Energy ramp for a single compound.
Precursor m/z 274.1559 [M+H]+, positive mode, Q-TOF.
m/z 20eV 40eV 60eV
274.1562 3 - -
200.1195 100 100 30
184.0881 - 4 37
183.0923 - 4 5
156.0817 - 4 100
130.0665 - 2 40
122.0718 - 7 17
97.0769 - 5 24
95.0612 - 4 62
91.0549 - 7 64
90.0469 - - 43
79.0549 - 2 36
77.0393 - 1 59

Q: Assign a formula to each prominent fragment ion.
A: 200.1195 C12H14N3+, 184.0881 C11H10N3+, 130.0665 C9H8N+, 122.0718 C6H8N3+, 97.0769 C5H9N2+, 95.0612 C5H7N2+, 91.0549 C7H7+, 90.0469 C7H6+
Q: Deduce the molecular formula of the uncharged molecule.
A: C15H19N3O2
Q: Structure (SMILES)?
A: CCOC(C(=O)Nc1cc(C)nn1C)c1ccccc1
Q: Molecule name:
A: N-(1,3-dimethyl-1H-pyrazol-5-yl)-2-ethoxy-2-phenylacetamide
